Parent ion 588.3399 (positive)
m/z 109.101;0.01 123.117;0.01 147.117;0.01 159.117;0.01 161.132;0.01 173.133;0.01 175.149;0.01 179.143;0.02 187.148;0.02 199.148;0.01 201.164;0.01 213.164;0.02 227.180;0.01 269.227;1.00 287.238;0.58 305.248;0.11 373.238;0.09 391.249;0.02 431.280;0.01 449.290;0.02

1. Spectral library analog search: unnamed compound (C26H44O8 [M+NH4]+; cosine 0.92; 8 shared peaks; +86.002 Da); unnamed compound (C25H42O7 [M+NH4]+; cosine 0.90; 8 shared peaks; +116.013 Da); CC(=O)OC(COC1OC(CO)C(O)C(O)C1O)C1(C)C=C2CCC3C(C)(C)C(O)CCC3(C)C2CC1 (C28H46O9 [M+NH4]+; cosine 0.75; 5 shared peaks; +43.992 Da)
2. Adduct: [M+NH4]+
3. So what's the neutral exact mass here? 570.3040
4. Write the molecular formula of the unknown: C29H46O11
5. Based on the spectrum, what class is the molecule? Prenol lipids / Terpene glycosides
6. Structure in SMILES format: C=C1C(OC2OC(CO)C(O)C(O)C2O)CC2C(C)(C)C(O)CCC2(C)C1CCC(C)=CCOC(=O)CC(=O)O
7. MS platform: Orbitrap ID-X
8. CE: NCE 20
